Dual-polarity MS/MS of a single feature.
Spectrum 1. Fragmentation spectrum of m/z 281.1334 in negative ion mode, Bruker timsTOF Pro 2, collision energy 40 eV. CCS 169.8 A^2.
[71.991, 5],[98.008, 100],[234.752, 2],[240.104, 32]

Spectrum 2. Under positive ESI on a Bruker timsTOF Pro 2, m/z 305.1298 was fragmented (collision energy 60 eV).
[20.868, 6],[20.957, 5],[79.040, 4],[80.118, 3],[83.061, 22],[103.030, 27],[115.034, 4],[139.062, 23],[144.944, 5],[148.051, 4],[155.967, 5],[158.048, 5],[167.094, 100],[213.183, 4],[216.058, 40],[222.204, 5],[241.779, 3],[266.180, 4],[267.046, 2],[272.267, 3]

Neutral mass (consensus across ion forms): 282.1407 from 281.1334 as [M-H]-; 282.1406 from 305.1298 as [M+Na]+
Q: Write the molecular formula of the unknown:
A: C14H22N2O2S
Q: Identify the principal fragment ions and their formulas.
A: from the [M+Na]+ precursor, 167.094 C9H13NO2+; 115.034 C4H7N2S+; 79.040 C3H6NNa+
Q: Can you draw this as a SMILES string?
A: Cc1nscc1C(=O)NCC1CCOC1C(C)(C)C
Q: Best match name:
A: N-{[(2S,3R)-2-tert-butyloxolan-3-yl]methyl}-3-methyl-1,2-thiazole-4-carboxamide
